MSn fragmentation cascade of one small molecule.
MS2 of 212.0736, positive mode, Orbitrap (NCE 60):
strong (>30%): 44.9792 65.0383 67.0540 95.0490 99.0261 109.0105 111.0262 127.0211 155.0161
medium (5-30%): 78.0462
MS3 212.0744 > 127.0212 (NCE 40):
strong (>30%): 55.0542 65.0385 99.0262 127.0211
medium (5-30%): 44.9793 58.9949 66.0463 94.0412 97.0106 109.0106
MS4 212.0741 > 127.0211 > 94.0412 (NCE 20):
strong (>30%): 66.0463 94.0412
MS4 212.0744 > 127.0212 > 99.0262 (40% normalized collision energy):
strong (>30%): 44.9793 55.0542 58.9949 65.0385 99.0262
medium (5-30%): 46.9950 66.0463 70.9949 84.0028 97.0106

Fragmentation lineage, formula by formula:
C10H14NO2S+ -(C4H7NO)-> C6H7OS+ -(HS)-> C6H6O+
C10H14NO2S+ -(C4H7NO)-> C6H7OS+ -(CO)-> C5H7S+
Q: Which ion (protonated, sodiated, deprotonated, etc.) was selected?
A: [M+H]+
Q: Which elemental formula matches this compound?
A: C10H13NO2S
Q: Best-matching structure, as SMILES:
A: CC(C)N1Cc2cc(C(=O)O)sc2C1
Q: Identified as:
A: 5-Isopropyl-5,6-dihydro-4H-thieno[2,3-c]pyrrole-2-carboxylic acid
